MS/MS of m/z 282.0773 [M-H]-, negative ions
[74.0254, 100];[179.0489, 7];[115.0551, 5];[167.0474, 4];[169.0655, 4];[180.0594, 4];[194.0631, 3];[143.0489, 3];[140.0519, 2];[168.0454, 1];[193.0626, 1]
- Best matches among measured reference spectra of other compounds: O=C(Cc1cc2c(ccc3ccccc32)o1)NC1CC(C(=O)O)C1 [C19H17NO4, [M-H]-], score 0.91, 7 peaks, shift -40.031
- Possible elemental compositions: C16H13NO4 (+0.4 ppm), C10H14N5O3P (+4.1 ppm), C8H18ClN5O2S (-8.5 ppm), C6H12ClF2N9 (-9.4 ppm), C12H9N7O2 (+9.9 ppm); 35 CHNOPSFCl formulas within 10 ppm
- Determine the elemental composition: C16H13NO4
- Which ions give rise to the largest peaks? 180.0594 C13H8O-, 179.0489 C13H7O-, 169.0655 C12H9O-, 74.0254 C2H4NO2-
- SMILES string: N(CC(=O)O)C(=O)Cc1cc2c(ccc3ccccc32)o1
- Which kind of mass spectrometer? Bruker timsTOF Pro 2
- Which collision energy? 60 eV
- Collision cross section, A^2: 172.3
